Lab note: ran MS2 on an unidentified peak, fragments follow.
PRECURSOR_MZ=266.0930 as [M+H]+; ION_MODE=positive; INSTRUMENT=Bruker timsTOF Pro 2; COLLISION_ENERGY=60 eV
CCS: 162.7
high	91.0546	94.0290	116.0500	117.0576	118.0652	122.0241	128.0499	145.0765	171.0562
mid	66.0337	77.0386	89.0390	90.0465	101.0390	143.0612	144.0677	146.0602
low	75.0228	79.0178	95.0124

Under [M+H]+, neutral M equals 266.0930 - 1.0073 = 265.0857 Da.
A 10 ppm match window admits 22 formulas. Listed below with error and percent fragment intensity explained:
C7H13ClFN7O +1.2 ppm, 97%
C12H12FN3O3 -2.1 ppm, 99%
C15H11N3O2 +2.3 ppm, 99%
C10H12ClN7 +5.5 ppm, 91%
C8H8FN9O +8.1 ppm, 92%
Tied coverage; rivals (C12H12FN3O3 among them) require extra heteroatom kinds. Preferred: C15H11N3O2, +2.3 ppm, RDBE 12.
Assigned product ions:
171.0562 C10H7N2O+, loss of C5H5NO
145.0765 C9H9N2+, loss of C6H3NO2
128.0499 C9H6N+, loss of C6H6N2O2
122.0241 C6H4NO2+, loss of C9H8N2
94.0290 C5H4NO+, loss of C10H8N2O
77.0386 C6H5+, loss of C9H7N3O2; phenyl
66.0337 C4H4N+, loss of C11H8N2O2
Matched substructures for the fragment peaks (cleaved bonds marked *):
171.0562 *C(=O)Nc1cnc2ccccc2c1
145.0765 *Nc1cnc2ccccc2c1
128.0499 *c1cnc2ccccc2c1
122.0241 *C(=O)c1ccc(O)nc1
Output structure O=C(Nc1cnc2ccccc2c1)c1ccc(O)nc1, formula C15H11N3O2.
